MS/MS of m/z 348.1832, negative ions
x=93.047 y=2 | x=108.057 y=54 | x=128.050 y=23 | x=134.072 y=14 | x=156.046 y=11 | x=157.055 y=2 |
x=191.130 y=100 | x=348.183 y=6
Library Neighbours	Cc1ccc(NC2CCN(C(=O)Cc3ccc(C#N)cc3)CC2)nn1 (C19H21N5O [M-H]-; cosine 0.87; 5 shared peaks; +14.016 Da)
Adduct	[M-H]-
Candidate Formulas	C20H23N5O (+0.6 ppm), C12H24F5N5O (+1.1 ppm), C12H27N7O3S (+2.5 ppm), C20H28FNOS (+8.3 ppm); 31 CHNOPSFCl formulas within 10 ppm
Formula	C20H23N5O
Precursor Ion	C20H22N5O-
Smiles	Cc1ccc(NC2CCN(C(=O)Cc3c[nH]c4ccccc34)CC2)nn1
Instrument	Bruker timsTOF Pro 2
Collision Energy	40 eV
Ccs	183.4
